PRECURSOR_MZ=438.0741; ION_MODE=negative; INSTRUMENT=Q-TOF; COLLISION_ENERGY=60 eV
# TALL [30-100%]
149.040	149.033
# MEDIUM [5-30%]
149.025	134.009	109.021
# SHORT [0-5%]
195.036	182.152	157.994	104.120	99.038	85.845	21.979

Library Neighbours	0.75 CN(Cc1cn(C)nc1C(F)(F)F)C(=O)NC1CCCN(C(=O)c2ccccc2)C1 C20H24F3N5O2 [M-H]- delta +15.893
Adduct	[M+HCOO]-
Neutral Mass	393.0770
Candidate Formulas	C12H22ClF2N3O3S2 (-0.1 ppm), C16H16F4NO4P (+1.5 ppm), C15H15F4N3O3S (-2.9 ppm); 177 CHNOPSFCl formulas within 10 ppm
Formula	C15H15F4N3O3S
Smiles	c1(S(=O)(=O)N2CCOCC2c2ccc(F)cc2)cn(C)nc1C(F)(F)F
Name	3-(4-fluorophenyl)-4-{[1-methyl-3-(trifluoromethyl)-1H-pyrazol-4-yl]sulfonyl}morpholine
